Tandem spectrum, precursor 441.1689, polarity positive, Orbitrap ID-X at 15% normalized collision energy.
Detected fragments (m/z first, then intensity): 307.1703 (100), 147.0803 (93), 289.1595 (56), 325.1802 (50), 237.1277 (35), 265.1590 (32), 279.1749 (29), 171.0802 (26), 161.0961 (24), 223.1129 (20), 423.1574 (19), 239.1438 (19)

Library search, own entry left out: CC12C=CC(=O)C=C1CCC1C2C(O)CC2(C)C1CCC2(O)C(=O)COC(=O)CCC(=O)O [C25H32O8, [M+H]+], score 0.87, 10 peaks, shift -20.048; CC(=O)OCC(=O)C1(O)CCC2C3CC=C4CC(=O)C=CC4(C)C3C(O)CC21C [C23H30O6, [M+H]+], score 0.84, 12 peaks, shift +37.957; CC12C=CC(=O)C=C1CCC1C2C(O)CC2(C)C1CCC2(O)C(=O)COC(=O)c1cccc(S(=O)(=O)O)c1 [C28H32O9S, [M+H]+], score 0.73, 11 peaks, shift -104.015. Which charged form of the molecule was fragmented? [M+H]+. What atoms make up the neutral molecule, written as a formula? C21H29O8P. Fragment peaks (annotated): 307.1703 C21H23O2+, 289.1595 C21H21O+, 147.0803 C10H11O+. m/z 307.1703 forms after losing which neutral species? H7O6P. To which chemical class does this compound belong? Pregnane steroids. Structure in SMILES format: CC12C=CC(=O)C=C1CCC1C2C(O)CC2(C)C1CCC2(O)C(=O)COP(=O)(O)O. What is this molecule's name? Prednisolone phosphate.
